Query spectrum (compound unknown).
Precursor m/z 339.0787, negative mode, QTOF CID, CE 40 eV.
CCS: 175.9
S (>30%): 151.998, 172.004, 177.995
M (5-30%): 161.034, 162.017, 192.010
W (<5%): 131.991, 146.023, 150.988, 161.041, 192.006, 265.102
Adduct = [M-H]-
Neutral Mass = 340.0857
Precursor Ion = C16H14F3N2OS-
Fragments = 192.010 C7H5F3NS-; 177.995 C6H3F3NS-; 172.004 C7H4F2NS-; 151.998 C7H3FNS-
Formula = C16H15F3N2OS
Rdbe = 9
Groups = amide, thioether, benzene ring, pyridine, trifluoromethyl
Smiles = O=C(CSc1ccc(C(F)(F)F)cn1)NCCc1ccccc1
